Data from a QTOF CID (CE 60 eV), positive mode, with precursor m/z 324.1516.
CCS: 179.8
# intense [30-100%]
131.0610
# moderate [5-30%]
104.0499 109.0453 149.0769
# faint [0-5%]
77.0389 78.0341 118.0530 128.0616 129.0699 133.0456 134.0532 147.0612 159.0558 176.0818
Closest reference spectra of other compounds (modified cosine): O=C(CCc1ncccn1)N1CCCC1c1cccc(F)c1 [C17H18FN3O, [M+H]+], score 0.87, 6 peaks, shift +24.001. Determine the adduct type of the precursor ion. [M+H]+. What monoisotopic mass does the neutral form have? 323.1434. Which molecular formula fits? C19H18FN3O. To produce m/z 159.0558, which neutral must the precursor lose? C10H12FN. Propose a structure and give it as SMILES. O=C(Cc1c[nH]c2ncccc12)NC1CCCc2ccc(F)cc21. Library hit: N-[(1S)-7-fluoro-1,2,3,4-tetrahydronaphthalen-1-yl]-2-{1H-pyrrolo[2,3-b]pyridin-3-yl}acetamide.
